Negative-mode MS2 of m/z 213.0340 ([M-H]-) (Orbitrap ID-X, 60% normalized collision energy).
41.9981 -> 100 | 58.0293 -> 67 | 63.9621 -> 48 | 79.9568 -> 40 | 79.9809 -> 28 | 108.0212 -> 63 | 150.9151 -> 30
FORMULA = C8H10N2O3S
CLASS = Benzene and substituted derivatives / Benzenesulfonamides
NAME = sulfacetamide
SMILES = c1cc(S(=O)(=O)NC(C)=O)ccc1N
